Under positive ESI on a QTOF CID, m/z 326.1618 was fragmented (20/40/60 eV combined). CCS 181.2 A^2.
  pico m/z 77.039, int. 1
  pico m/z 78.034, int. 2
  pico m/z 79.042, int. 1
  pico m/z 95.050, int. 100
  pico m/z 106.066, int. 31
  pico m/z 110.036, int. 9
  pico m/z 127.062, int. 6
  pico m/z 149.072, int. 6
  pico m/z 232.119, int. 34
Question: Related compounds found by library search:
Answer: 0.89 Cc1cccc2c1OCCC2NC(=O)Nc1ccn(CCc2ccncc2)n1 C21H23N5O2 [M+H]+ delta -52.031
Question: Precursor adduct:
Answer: [M+H]+
Question: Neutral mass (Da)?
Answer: 325.1539
Question: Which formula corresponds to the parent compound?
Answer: C17H19N5O2
Question: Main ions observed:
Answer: 232.119 C11H14N5O+, 127.062 C4H7N4O+, 110.036 C4H4N3O+, 106.066 C7H8N+, 95.050 C6H7O+
Question: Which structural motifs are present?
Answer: urea; pyridine; furan; pyrazole
Question: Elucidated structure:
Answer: c1(C)ccc(Cn2nccc2NC(=O)NC(C)c2cccnc2)o1
